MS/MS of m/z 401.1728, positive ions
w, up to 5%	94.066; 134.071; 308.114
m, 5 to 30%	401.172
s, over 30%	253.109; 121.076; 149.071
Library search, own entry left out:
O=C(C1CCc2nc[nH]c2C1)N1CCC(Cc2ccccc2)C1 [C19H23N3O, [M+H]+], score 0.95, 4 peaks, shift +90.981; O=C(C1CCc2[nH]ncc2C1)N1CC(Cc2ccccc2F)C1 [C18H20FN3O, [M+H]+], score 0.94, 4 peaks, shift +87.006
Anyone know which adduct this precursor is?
[M+H]+
Neutral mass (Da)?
400.1648
Which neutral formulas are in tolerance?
C16H26Cl2N8 (-0.6 ppm), C22H20N6O2 (+1.9 ppm), C14H25ClN10S (-4.4 ppm), C18H25F5O4 (-4.4 ppm), C10H24F4N6O6 (-9.6 ppm); 122 CHNOPSFCl formulas within 10 ppm
Provide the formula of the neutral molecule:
C22H20N6O2
Neutral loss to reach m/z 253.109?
C8H8N2O
Functional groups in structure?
urea, benzene ring, pyrazole
Proposed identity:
3-phenyl-1-{4-[5-(4,5,6,7-tetrahydro-1H-indazol-6-yl)-1,2,4-oxadiazol-3-yl]phenyl}urea
Structure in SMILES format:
O=C(Nc1ccccc1)Nc1ccc(-c2noc(C3CCc4cn[nH]c4C3)n2)cc1
Instrument:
Bruker timsTOF Pro 2
CE:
20 eV
Collision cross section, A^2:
199.0
